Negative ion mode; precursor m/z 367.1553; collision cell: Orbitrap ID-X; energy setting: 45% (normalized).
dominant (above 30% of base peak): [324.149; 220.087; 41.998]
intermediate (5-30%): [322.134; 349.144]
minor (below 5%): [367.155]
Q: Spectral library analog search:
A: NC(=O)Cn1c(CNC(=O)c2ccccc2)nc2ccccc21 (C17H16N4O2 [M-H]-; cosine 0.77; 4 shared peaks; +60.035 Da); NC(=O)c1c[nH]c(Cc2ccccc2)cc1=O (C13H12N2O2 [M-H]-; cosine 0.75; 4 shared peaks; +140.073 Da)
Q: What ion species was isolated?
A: [M-H]-
Q: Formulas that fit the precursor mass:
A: C14H25F5O5 (+1.0 ppm), C23H20N4O (-3.1 ppm), C17H24F4O4 (+4.1 ppm), C20H29FOS2 (-4.9 ppm); 35 CHNOPSFCl formulas within 5 ppm
Q: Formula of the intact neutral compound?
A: C23H20N4O
Q: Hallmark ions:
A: 41.998 = cyanate
Q: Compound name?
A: cFMS Receptor Inhibitor II
Q: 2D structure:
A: Cc1ccc(Nc2c(C(N)=O)cnc3cc(-c4ccncc4)ccc23)cc1C
